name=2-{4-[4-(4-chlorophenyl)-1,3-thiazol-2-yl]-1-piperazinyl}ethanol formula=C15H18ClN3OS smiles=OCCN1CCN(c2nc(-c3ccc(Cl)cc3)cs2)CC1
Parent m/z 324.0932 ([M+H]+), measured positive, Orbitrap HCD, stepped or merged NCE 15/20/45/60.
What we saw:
small [<5%]: 42.0337	44.0494
medium [5-30%]: 70.0649	88.0754	134.0182	168.9872	237.0247
large [>30%]: 324.0931
